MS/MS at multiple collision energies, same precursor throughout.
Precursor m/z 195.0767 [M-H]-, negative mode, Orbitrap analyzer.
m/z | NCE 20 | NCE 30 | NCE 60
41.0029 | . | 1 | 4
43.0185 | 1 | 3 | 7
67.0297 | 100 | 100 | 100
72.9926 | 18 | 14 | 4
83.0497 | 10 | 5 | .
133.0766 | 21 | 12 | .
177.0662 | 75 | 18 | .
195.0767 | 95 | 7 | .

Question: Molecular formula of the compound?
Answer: C9H12N2O3
Question: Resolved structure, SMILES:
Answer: O=C(O)C1CCC(Cn2ccnc2)O1
